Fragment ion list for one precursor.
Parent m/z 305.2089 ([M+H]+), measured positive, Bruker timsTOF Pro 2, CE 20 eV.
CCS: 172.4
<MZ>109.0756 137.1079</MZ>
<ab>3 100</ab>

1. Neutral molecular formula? C15H24N6O
2. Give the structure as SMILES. CCn1nc(C)c(CN2CCOC(c3nc(C)n[nH]3)C2)c1C
